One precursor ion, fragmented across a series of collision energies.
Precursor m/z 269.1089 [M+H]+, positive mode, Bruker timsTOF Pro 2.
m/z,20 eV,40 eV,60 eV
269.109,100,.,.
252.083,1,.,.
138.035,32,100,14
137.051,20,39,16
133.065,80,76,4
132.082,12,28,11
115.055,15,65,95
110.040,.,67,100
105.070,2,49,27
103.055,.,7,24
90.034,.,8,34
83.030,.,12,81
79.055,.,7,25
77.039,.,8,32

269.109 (C16H14FN2O+) rules the low-energy spectrum, and 110.040 (C6H5FN+) rules the high-energy one.
Exercise: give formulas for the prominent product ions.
137.051 C7H6FN2+; 133.065 C9H9O+; 110.040 C6H5FN+; 105.070 C8H9+; 103.055 C8H7+; 90.034 C6H4N+; 79.055 C6H7+; 77.039 C6H5+
What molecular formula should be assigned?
C16H13FN2O
Compound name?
5-fluoro-2-{[(1R,2S)-2-hydroxy-2,3-dihydro-1H-inden-1-yl]amino}benzonitrile
Inferred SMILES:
N#Cc1cc(F)ccc1NC1c2ccccc2CC1O
